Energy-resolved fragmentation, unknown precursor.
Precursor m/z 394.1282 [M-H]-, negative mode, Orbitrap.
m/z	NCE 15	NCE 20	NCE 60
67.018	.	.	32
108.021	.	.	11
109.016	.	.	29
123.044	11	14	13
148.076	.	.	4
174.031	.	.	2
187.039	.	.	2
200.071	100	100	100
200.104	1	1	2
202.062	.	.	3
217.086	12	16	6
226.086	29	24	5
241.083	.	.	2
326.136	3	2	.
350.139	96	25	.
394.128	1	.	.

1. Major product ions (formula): 350.139 C21H20NO4-, 226.086 C14H12NO2-, 217.086 C13H13O3-, 200.071 C12H10NO2-, 109.016 C5H3NO2-
2. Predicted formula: C22H21NO6
3. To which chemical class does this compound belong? Carboxylic acids and derivatives
4. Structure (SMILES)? N(C(=O)CCc1c(C)c2ccc(OC)cc2oc1=O)C(C(=O)O)c1ccccc1
5. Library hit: 2-[3-(7-METHOXY-4-METHYL-2-OXO-2H-CHROMEN-3-YL)PROPANAMIDO]-2-PHENYLACETIC ACID
